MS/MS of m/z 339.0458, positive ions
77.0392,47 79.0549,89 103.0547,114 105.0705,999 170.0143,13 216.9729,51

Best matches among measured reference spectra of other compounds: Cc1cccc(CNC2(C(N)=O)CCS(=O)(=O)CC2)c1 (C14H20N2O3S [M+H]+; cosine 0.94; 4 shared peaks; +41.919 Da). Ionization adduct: [M+H]+. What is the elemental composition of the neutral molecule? C16H15ClO4S. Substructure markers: 77.0392 = phenyl. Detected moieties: sulfone, benzene ring, aryl chloride. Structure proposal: O=S(=O)(CCc1ccccc1)c1cc2c(cc1Cl)OCCO2. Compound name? 6-chloro-7-(2-phenylethanesulfonyl)-2,3-dihydro-1,4-benzodioxine. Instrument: Bruker timsTOF Pro 2. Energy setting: 40 eV. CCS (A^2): 179.3.
